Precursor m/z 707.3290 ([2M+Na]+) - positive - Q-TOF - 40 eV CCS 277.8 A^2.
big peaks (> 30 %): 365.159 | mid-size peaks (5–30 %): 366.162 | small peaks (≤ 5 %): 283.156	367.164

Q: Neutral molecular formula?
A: C18H22N4O3
Q: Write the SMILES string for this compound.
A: COC(=O)C1(NC(=O)c2nn(-c3ccccc3)nc2C)CCCCC1
Q: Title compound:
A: methyl 1-(5-methyl-2-phenyl-2H-1,2,3-triazole-4-amido)cyclohexane-1-carboxylate
